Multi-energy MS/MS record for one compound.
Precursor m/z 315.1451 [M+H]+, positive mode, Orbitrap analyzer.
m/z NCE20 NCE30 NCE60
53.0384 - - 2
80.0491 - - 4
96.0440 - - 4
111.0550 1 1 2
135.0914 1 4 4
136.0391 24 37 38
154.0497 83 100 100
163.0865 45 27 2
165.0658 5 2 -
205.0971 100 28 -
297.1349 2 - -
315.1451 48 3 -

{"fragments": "205.0971 C11H13N2O2+; 163.0865 C9H11N2O+; 136.0391 C7H6NO2+", "formula": "C16H18N4O3", "smiles": "Cc1ccc(OC2CCN(C(=O)c3cccn(C)c3=O)C2)nn1"}
